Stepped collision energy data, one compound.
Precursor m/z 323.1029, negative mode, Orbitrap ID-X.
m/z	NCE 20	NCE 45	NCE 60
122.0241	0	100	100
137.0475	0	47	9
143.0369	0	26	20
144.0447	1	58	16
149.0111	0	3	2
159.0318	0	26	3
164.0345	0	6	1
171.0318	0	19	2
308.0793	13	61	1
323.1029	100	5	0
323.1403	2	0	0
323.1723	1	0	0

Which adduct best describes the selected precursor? [M-H]-. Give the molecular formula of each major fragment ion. 308.0793 C17H12N2O4-; 171.0318 C10H5NO2-; 144.0447 C9H6NO-; 143.0369 C9H5NO-; 137.0475 C7H7NO2-. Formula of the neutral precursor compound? C18H16N2O4. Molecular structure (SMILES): c1(NC(=O)c2c[nH]c3ccccc3c2=O)ccc(OC)cc1OC.
